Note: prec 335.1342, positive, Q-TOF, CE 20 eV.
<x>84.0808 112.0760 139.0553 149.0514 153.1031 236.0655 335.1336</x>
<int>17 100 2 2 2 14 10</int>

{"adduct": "[M+H]+", "neutral_mass": "334.1264", "formula": "C16H19FN4OS", "smiles": "c1(F)ccc(-c2nnc(SCN3CCCCC3=O)n2CC)cc1"}
